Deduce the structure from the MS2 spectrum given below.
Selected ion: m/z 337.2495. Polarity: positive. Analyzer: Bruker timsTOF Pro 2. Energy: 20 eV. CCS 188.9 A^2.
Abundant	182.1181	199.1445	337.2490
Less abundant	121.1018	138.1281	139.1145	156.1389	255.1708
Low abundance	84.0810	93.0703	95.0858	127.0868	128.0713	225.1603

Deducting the [M+H]+ adduct from the precursor gives 337.2495 - 1.0073 = 336.2422 Da.
We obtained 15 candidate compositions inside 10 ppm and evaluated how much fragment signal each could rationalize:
C12H32N8OS +0.7 ppm, 91%
C19H32N2O3 +2.8 ppm, 95%
C13H33N6O2P +5.8 ppm, 74%
Annotation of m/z 128.0713 as C6H10NO2+ requires C19H32N2O3; C12H32N8OS cannot supply it.
Since C19H32N2O3 explains more fragment intensity than any rival, it was chosen (+2.8 ppm, RDBE 5).
Consistent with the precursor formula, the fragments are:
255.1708 C13H23N2O3+, loss of C6H10
199.1445 C10H19N2O2+, loss of C9H14O
182.1181 C10H16NO2+, loss of C9H17NO
156.1389 C9H18NO+, loss of C10H15NO2
138.1281 C9H16N+, loss of C10H17NO3
121.1018 C9H13+, loss of C10H20N2O3
84.0810 C5H10N+, loss of C14H23NO3; tetrahydropyridinium (piperidine type)
Annotated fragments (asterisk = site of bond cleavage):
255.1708 *OCCC(*)NC(=O)N1CCC(OC2CCC2)CC1
199.1445 *NC(=O)N1CCC(OC2CCC2)CC1
84.0810 *C1CCN(*)CC1
The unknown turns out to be 4-cyclobutoxy-N-{6-oxaspiro[4.5]decan-9-yl}piperidine-1-carboxamide; its formula is C19H32N2O3 and its SMILES is O=C(NC1CCOC2(CCCC2)C1)N1CCC(OC2CCC2)CC1.
Any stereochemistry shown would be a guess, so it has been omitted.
